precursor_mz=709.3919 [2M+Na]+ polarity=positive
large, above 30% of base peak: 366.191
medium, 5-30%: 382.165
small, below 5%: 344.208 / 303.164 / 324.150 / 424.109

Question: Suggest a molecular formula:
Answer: C18H25N5O2
Question: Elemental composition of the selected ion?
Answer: C36H50N10NaO4+
Question: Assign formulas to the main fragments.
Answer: 366.191 C18H25N5NaO2+
Question: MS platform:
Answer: Bruker timsTOF Pro 2
Question: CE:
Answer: 40 eV
Question: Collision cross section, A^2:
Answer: 257.2
